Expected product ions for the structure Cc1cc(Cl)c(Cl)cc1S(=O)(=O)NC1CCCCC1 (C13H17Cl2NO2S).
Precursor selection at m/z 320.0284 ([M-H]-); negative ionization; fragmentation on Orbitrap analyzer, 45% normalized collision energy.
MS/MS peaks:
63.9618 999 O2S-
320.0273 872 C13H16Cl2NO2S-
64.9696 332 HO2S-
256.0655 288
162.0588 176 C6H12NO2S-
156.9959 117
173.9872 112
